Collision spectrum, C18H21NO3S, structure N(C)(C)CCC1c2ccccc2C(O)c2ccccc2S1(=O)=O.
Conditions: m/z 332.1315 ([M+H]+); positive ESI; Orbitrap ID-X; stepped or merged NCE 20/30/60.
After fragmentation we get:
**abundant, 30-100%** 58.0650 [C3H8N+] 178.0778 [C14H10+] 205.1013 [C16H13+] 314.1213 [C18H20NO2S+] 332.1317 [C18H22NO3S+]
**less abundant, 5-30%** 179.0856 [C14H11+] 204.0934 [C16H12+] 271.0791 [C16H15O2S+]
